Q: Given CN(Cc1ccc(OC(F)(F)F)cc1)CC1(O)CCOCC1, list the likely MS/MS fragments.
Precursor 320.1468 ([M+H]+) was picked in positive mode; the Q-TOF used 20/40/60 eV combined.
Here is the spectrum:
68.9951 <6%> [CF3+], 83.0295 <2%>, 109.0450 <16%>, 175.0371 <100%> [C8H6F3O+], 190.1227 <4%> [C12H16NO+], 302.1363 <23%> [C15H19F3NO2+], 320.1467 <25%> [C15H21F3NO3+]
